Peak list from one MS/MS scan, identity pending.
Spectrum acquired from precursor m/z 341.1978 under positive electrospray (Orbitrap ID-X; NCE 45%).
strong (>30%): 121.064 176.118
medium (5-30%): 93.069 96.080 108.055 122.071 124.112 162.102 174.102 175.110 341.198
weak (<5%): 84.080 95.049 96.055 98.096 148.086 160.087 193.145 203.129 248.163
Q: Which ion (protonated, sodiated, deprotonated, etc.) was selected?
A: [M+H]+
Q: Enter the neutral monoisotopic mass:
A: 340.1899
Q: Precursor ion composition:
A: C19H25N4O2+
Q: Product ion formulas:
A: 176.118 C10H14N3+; 174.102 C10H12N3+; 121.064 C8H9O+; 108.055 C5H6N3+; 93.069 C7H9+
Q: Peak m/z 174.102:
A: C10H12N3+
Q: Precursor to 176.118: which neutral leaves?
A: C9H11NO2
Q: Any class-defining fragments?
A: 84.080 = tetrahydropyridinium (piperidine type)
Q: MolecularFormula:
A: C19H24N4O2
Q: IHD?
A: 10
Q: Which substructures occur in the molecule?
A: amide, aniline nitrogen, benzene ring, piperidine
Q: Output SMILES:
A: CC(Oc1ccccc1)C(=O)NCC1CCN(c2cnccn2)CC1
